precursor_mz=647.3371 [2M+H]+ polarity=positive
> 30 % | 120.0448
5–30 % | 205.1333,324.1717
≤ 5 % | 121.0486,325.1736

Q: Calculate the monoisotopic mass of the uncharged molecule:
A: 323.1634
Q: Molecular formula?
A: C19H21N3O2
Q: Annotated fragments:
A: 324.1717 C19H22N3O2+, 205.1333 C12H17N2O+, 120.0448 C7H6NO+
Q: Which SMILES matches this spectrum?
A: Cc1ccc(CN2CCC(NC(=O)Cc3ccncc3)C2=O)cc1
Q: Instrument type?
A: Bruker timsTOF Pro 2
Q: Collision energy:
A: 40 eV
Q: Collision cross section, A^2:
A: 253.8
